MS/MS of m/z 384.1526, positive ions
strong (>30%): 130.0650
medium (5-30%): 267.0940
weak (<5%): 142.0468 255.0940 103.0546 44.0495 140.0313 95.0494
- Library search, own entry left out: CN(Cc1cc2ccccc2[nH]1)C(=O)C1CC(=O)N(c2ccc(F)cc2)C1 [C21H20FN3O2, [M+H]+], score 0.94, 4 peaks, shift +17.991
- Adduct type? [M+H]+
- Chemical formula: C21H19F2N3O2
- Can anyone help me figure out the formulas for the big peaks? 267.0940 C13H13F2N2O2+, 142.0468 C7H6F2N+, 130.0650 C9H8N+
- Annotated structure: CN(Cc1cc2ccccc2[nH]1)C(=O)C1CC(=O)N(c2c(F)cccc2F)C1
- MS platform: Orbitrap ID-X
- Collision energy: NCE 15/20/60 merged
